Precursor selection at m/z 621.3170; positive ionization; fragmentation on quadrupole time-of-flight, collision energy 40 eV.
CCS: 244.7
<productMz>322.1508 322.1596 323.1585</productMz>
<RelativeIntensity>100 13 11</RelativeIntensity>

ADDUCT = [2M+Na]+
NEUTRAL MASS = 299.1634
FORMULA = C17H21N3O2
PRECURSOR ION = C34H42N6NaO4+
